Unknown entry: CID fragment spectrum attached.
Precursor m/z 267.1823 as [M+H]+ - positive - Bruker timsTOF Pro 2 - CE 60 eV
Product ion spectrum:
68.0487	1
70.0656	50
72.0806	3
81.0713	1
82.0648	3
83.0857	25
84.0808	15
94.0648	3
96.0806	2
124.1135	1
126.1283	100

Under [M+H]+, neutral M equals 267.1823 - 1.0073 = 266.1750 Da.
Within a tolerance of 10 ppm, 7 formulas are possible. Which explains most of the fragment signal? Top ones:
C10H23FN4O3 -1.5 ppm, 95%
C13H22N4O2 +2.8 ppm, 100%
C11H27N2O3P -3.4 ppm, 95%
C8H23ClN8 +6.0 ppm, 95%
Taking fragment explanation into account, C13H22N4O2 ranks highest (+2.8 ppm; RDBE 5).
Peak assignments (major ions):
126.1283 C8H16N+, loss of C5H7N3O2
84.0808 C5H10N+, loss of C8H13N3O2
83.0857 C6H11+, loss of C7H12N4O2
72.0806 C4H10N+, loss of C9H13N3O2
70.0656 C4H8N+, loss of C9H15N3O2; pyrrolinium (proline/pyrrolidine immonium)
Candidate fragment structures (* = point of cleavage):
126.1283 *C(C)N1C(C)CCC1C
83.0857 *C(C)CCC(*)C
Best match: Cc1nc(CNC(=O)C(C)N2C(C)CCC2C)no1 [C13H22N4O2]
